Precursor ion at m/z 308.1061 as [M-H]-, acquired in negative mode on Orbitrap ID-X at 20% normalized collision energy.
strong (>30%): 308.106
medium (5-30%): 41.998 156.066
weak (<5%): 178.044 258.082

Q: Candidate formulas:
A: C16H20ClNO3 (+0.7 ppm), C14H22ClF2NS (+1.4 ppm), C17H15F4N (-2.2 ppm), C12H18F3N3OS (+3.6 ppm), C10H21ClN5O2P (+4.0 ppm); 20 CHNOPSFCl formulas within 5 ppm
Q: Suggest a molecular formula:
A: C16H20ClNO3
Q: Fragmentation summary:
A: 156.066 C7H10NO3-, 41.998 CNO-
Q: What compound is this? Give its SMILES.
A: O=C(NCC1(O)CCOCC1)C1(c2ccc(Cl)cc2)CC1
